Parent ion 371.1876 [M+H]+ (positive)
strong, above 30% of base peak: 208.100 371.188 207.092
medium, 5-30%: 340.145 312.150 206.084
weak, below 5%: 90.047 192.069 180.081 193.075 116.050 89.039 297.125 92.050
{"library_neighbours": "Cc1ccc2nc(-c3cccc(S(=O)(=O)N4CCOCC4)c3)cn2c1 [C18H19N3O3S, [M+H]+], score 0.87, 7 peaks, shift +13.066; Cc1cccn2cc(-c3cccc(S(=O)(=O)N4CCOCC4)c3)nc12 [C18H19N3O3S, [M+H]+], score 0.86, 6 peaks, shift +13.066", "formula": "C23H22N4O", "fragments": "340.145 C22H18N3O+, 312.150 C21H18N3+, 208.100 C14H12N2+, 207.092 C14H11N2+, 206.084 C14H10N2+", "name": "3-({[4-(1H-1,3-benzodiazol-1-yl)phenyl]methyl}amino)-N,4-dimethylbenzamide", "smiles": "CNC(=O)c1ccc(C)c(NCc2ccc(-n3cnc4ccccc43)cc2)c1", "instrument": "Bruker timsTOF Pro 2", "collision_energy": "stepped 20/40/60 eV", "ccs": "191.3"}
